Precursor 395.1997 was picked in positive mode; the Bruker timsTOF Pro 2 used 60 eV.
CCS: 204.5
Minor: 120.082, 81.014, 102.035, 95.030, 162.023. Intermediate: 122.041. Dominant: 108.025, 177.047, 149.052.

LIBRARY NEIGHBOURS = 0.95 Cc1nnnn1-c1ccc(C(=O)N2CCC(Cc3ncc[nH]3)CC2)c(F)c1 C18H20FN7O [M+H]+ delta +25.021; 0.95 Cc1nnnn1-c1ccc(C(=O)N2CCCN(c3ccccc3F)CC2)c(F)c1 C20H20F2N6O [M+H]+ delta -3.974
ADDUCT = [M+H]+
CANDIDATE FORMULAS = C21H23FN6O (+1.7 ppm), C12H30Cl2F2N8 (-3.6 ppm), C10H29ClF2N10S (-7.5 ppm); 85 CHNOPSFCl formulas within 10 ppm
FORMULA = C21H23FN6O
SMILES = N1(C(=O)c2ccc(-n3nnnc3C)cc2F)CCN(c2ccccc2)CC1CC
